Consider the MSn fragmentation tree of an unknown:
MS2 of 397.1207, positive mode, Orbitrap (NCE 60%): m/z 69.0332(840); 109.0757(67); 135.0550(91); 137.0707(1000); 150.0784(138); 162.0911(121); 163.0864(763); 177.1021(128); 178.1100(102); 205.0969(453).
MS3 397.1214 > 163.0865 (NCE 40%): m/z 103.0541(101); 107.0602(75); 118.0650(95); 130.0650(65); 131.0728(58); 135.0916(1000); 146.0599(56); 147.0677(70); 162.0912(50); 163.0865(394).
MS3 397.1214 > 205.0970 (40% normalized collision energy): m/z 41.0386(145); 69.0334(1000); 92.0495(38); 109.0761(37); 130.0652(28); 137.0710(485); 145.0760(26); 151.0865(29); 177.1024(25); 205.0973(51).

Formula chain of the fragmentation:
C21H21N2O4S+ -(C12H10O3S)-> C9H11N2O+
C21H21N2O4S+ -(C10H8O2S)-> C11H13N2O2+
How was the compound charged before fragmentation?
[M+H]+
Formula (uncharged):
C21H20N2O4S
In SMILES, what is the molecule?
COc1cc(NS(=O)(=O)c2ccc3ccccc3c2)ccc1N1CCCC1=O
